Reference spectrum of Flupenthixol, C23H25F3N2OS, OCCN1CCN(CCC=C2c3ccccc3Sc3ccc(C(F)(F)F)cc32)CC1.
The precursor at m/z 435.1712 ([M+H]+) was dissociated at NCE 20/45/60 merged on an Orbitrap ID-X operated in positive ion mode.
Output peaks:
strong (>30%): 97.0759 100.0754 128.0941 139.1228 221.0421 265.0292 305.0606 435.1714
medium (5-30%): 56.0494 68.0493 70.0650 82.0649 96.0806 111.0916 128.0620 169.1334 203.0857 236.0654 272.0808 290.0373
